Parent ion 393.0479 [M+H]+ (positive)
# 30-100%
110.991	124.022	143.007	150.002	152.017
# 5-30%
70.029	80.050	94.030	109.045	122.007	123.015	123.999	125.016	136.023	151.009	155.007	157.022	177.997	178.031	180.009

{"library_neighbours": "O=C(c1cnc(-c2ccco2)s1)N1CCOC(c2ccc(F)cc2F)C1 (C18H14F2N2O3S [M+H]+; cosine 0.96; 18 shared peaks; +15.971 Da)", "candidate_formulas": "C13H11F3N4O5S (+1.0 ppm), C15H17FO7S2 (+1.7 ppm), C18H14ClFN2O3S (+2.2 ppm), C16H16ClF2O5P (+3.6 ppm); 233 CHNOPSFCl formulas within 10 ppm", "formula": "C18H14ClFN2O3S", "fragments": "178.031 C9H5FNO2+; 157.022 C8H7ClF+; 109.045 C7H6F+; 70.029 C3H4NO+", "smiles": "O=C(c1cnc(-c2ccco2)s1)N1CCOC(c2ccc(F)cc2Cl)C1", "instrument": "Bruker timsTOF Pro 2", "collision_energy": "60 eV", "ccs": "188.1"}
